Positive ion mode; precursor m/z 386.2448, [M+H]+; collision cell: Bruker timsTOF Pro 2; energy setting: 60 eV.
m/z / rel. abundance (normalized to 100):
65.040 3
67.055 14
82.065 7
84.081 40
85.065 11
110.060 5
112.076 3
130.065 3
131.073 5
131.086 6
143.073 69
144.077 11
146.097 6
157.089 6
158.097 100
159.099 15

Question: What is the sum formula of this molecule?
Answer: C22H31N3O3
Question: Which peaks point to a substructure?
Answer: 130.065 = indolylmethyl (quinolinium), 84.081 = tetrahydropyridinium (piperidine type)
Question: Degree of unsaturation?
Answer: 9
Question: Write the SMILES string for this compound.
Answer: Cc1cccc2[nH]cc(CCNC(=O)N3CCC(OCC4CCCO4)CC3)c12
Question: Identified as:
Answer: N-[2-(4-methyl-1H-indol-3-yl)ethyl]-4-[(oxolan-2-yl)methoxy]piperidine-1-carboxamide
